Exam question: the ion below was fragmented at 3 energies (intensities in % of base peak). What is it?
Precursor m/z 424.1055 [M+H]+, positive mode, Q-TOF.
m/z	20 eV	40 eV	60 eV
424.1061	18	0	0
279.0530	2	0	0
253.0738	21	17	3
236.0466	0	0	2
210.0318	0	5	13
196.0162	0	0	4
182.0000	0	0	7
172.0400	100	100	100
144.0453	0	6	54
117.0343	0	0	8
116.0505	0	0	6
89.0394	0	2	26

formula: C18H16F3N5O2S
smiles: O=C(c1c[nH]c(=O)c2ccccc12)N1CCCN(c2nnc(C(F)(F)F)s2)CC1
